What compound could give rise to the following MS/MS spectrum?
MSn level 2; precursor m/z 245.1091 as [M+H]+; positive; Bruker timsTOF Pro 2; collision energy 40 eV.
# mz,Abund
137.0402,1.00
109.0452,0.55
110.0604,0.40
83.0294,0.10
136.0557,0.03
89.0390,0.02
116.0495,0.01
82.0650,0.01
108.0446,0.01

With [M+H]+ as the ion type, we get M = 245.1091 - 1.0073 = 244.1018.
Mass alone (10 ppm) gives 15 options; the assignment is C14H13FN2O, error +2.6 ppm, RDBE 9.
Taking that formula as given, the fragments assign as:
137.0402 C8H6FO+, loss of C6H8N2
109.0452 C7H6F+, loss of C7H8N2O; fluorobenzyl
Proposed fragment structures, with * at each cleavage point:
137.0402 *C(=O)c1cc(C)ccc1F
109.0452 *c1cc(C)ccc1F
The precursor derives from 2-fluoro-5-methyl-N-(3-methylpyridin-4-yl)benzamide (C14H13FN2O), SMILES Cc1ccc(F)c(C(=O)Nc2ccncc2C)c1.
